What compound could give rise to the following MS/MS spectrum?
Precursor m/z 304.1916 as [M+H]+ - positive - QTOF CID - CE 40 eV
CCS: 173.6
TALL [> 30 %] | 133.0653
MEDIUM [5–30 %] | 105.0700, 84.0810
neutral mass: 303.1834
precursor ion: C18H26NO3+
formula: C18H25NO3
rdbe: 7
groups: amide; phenol; benzene ring; piperidine
smiles: CC(C)OC1CCN(C(=O)C2CCc3cccc(O)c32)CC1
